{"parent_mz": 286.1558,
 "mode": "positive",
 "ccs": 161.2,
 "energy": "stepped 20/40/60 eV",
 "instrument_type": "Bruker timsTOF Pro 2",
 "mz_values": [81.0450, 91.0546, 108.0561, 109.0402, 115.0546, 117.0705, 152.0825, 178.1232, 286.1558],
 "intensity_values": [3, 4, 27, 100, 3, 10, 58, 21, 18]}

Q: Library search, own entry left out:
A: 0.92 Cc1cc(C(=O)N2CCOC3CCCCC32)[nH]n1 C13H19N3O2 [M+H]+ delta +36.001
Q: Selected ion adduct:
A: [M+H]+
Q: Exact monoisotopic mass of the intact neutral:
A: 285.1477
Q: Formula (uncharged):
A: C16H19N3O2
Q: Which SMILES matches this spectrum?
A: Cc1c[nH]nc1C(=O)N1CCOCC1Cc1ccccc1
